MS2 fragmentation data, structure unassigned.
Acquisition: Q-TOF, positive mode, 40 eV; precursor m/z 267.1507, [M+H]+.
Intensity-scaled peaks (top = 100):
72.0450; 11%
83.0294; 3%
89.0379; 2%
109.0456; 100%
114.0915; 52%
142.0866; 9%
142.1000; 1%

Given [M+H]+, one obtains M = 267.1507 - 1.0073 = 266.1434 Da.
My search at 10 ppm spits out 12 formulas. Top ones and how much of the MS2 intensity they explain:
C7H19FN8S -1.2 ppm, 42%
C14H19FN2O2 +1.4 ppm, 100%
C9H22N4O3S +8.1 ppm, 43%
With C14H19FN2O2, the peak at m/z 109.0456 becomes C7H6F+; with C9H22N4O3S it stays unassigned.
The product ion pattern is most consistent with C14H19FN2O2 (mass error +1.4 ppm, RDBE 6).
Candidate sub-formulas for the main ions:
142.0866 C7H12NO2+, loss of C7H8FN
114.0915 C6H12NO+, loss of C8H8FNO
109.0456 C7H6F+, loss of C7H14N2O2; fluorobenzyl
72.0450 C3H6NO+, loss of C11H14FNO
Explained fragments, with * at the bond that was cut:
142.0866 *C(=O)CCCC(=O)N(C)C
114.0915 *CCCC(=O)N(C)C
109.0456 *Cc1ccc(F)cc1
72.0450 *C(=O)N(C)C
Our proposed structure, CN(C)C(=O)CCCC(=O)NCc1ccc(F)cc1, matches the formula C14H19FN2O2.
